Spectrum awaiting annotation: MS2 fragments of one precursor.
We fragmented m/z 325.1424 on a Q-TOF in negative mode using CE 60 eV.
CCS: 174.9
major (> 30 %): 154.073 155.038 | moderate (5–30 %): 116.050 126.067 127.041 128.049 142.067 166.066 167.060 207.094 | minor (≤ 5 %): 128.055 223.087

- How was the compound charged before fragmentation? [M-H]-
- Fragmentation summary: 207.094 C14H11N2-, 154.073 C5H8N5O-, 128.049 C9H6N-, 127.041 C9H5N-, 126.067 C5H8N3O-
- Fragment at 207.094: C14H11N2-
- Lost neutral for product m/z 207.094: C2H6N4O2
- Which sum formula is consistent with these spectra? C16H18N6O2
- Rings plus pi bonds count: 11
- Candidate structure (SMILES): Cn1cc(CC(=O)N2CCOC(c3nnn[nH]3)C2)c2ccccc21
- Annotated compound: 2-(1-methyl-1H-indol-3-yl)-1-[2-(1H-1,2,3,4-tetrazol-5-yl)morpholin-4-yl]ethan-1-one
